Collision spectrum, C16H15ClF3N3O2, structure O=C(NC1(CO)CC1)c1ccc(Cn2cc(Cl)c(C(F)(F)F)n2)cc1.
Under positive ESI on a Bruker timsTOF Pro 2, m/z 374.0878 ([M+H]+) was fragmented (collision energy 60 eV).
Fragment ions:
>30%	89.0394 189.0223
5-30%	77.0395 105.0342 118.0421 122.0220 154.0532 155.0606 [C10H7N2+] 176.0312 180.9781 [C5HClF3N2+] 203.0427 204.0499 223.0485 [C11H6F3N2+] 239.0188 [C11H6ClF2N2+] 251.0429 [C12H6F3N2O+] 259.0251 [C11H7ClF3N2+]
CCS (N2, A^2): 192.1
